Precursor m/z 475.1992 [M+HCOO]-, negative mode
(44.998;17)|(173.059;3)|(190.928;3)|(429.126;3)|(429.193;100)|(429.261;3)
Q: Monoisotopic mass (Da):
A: 430.2005
Q: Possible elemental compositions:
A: C19H31ClF4N2O2 (-0.1 ppm), C25H26N4O3 (+1.2 ppm), C21H31FO8 (+1.6 ppm), C11H28F5N8O2P (+3.9 ppm); 68 CHNOPSFCl formulas within 5 ppm
Q: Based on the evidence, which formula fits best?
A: C25H26N4O3
Q: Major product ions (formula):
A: 429.193 C25H25N4O3-, 173.059 C9H7N3O-
Q: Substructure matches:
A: amide, benzene ring, piperidine
Q: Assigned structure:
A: CC(=O)Nc1ccc(-c2noc(C3CCN(C(=O)C4(c5ccccc5)CC4)CC3)n2)cc1
Q: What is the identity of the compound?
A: N-(4-{5-[1-(1-PHENYLCYCLOPROPANECARBONYL)PIPERIDIN-4-YL]-1,2,4-OXADIAZOL-3-YL}PHENYL)ACETAMIDE
Q: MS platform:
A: Orbitrap ID-X
Q: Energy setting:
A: 20% (normalized)
